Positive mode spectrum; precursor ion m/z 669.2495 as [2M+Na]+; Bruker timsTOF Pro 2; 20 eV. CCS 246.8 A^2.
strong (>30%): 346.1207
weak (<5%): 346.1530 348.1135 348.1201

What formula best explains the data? C15H21N3O3S. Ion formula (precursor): C30H42N6NaO6S2+.
